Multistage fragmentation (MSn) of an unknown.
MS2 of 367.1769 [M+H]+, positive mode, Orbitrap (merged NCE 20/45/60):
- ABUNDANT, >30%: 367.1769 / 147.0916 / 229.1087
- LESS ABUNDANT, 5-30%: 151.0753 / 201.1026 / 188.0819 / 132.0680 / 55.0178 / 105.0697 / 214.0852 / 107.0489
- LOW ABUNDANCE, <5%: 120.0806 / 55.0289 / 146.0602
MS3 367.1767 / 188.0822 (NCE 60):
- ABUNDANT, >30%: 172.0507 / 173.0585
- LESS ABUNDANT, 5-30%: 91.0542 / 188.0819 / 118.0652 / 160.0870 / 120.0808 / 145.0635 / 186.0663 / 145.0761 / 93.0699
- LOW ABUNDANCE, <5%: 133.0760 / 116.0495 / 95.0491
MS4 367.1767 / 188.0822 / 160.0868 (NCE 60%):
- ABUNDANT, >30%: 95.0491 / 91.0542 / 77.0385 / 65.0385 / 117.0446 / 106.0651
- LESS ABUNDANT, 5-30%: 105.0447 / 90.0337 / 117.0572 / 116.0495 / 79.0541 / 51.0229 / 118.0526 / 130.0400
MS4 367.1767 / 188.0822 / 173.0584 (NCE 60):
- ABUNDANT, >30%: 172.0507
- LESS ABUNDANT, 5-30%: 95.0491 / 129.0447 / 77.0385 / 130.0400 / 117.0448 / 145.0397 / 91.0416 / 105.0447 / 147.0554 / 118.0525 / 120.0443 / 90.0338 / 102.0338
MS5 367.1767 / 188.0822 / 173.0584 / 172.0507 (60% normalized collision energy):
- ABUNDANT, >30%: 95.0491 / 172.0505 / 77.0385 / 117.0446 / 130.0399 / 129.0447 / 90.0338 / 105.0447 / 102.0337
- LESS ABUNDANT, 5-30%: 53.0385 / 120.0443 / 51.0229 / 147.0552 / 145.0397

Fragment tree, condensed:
C20H23N4O3+, minus C10H13NO2 gives C10H10N3O+, minus CO gives C9H10N3+
C20H23N4O3+, minus C10H13NO2 gives C10H10N3O+, minus CH3 gives C9H7N3O+, minus H gives C9H6N3O+
Question: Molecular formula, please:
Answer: C20H22N4O3
Question: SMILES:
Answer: COc1ccc(Cc2n[nH]c(Nc3cc(C)cc(C)c3)nc2=O)cc1OC
